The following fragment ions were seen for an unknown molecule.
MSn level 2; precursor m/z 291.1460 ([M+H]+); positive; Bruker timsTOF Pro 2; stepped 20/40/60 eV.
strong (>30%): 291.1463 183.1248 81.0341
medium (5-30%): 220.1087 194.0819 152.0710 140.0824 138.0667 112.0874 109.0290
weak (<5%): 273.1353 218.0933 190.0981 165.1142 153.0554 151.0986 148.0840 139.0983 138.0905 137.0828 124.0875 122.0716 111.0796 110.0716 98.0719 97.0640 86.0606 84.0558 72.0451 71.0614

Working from [M+H]+: M = 291.1460 - 1.0073 = 290.1387 Da.
10 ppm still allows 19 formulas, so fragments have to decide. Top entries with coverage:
C11H19FN4O4 -1.1 ppm, 100%
C14H18N4O3 +2.9 ppm, 100%
C9H19ClN8O +5.8 ppm, 100%
C8H19N8O2P +6.4 ppm, 100%
Fragment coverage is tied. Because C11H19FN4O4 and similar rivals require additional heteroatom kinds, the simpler C14H18N4O3 is chosen (+2.9 ppm; RDBE 8).
Candidate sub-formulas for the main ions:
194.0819 C10H12NO3+, loss of C4H7N3
183.1248 C8H15N4O+, loss of C6H4O2
152.0710 C8H10NO2+, loss of C6H9N3O
140.0824 C6H10N3O+, loss of C8H9NO2
138.0667 C6H8N3O+, loss of C8H11NO2
124.0875 C6H10N3+, loss of C8H9NO3
112.0874 C5H10N3+, loss of C9H9NO3
109.0290 C6H5O2+, loss of C8H14N4O
81.0341 C5H5O+, loss of C9H14N4O2
Proposed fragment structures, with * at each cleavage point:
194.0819 *C1CN(C(=O)Cc2ccoc2)CCO1
183.1248 *N1CCOC(c2nc(CC)n[nH]2)C1
124.0875 *CC(*)c1nc(CC)n[nH]1
112.0874 *C(*)c1nc(CC)n[nH]1
The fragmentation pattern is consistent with CCc1n[nH]c(C2CN(C(=O)Cc3ccoc3)CCO2)n1, formula C14H18N4O3.
Chiral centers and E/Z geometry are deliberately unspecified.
